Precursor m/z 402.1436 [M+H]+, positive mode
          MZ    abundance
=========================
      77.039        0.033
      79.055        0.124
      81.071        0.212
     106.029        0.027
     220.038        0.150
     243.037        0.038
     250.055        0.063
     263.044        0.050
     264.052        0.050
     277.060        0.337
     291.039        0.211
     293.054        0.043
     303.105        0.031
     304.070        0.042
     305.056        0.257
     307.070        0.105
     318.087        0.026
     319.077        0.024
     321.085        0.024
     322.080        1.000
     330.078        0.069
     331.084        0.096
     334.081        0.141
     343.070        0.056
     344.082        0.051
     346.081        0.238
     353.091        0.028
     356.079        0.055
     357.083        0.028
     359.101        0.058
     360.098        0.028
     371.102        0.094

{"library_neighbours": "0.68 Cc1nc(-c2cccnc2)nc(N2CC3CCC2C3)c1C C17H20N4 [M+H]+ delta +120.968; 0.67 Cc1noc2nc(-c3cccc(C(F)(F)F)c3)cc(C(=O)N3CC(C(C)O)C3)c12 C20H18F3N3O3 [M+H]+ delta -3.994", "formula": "C21H18F3N3O2", "smiles": "Cc1noc2nc(-c3cccc(C(F)(F)F)c3)cc(C(=O)N3CC4CC3(C)C4)c12", "instrument": "Bruker timsTOF Pro 2", "collision_energy": "40 eV", "ccs": "194.3"}
